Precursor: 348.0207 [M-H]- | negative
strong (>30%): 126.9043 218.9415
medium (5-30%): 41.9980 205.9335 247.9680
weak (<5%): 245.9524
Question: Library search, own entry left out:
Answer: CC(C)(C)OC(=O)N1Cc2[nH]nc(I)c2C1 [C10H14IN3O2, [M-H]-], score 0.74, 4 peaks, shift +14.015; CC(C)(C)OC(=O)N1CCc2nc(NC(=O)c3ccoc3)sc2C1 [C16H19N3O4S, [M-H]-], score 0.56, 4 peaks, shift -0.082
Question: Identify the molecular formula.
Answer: C11H16IN3O2
Question: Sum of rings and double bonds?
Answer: 5
Question: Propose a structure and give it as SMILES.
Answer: CC(C)(C)OC(=O)N1CCc2nc(I)[nH]c2C1
Question: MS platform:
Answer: Orbitrap ID-X
Question: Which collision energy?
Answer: NCE 60%
